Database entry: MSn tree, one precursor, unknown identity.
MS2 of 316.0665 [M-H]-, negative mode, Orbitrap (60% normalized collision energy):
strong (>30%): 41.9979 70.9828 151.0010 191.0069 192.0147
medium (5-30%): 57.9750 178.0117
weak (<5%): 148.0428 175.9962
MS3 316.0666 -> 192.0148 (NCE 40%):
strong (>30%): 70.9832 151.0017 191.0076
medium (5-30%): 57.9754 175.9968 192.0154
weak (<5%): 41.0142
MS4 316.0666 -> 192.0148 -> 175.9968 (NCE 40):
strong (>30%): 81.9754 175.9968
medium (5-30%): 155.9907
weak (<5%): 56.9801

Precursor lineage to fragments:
C14H11FN5OS- -(C5H6N3O)-> C9H5FN2S- -(H2N)-> C9H3FNS-
{"formula": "C14H12FN5OS", "class": "Thiazoles", "smiles": "CC(=NNc1nc(-c2ccc(F)cc2)cs1)c1nonc1C"}
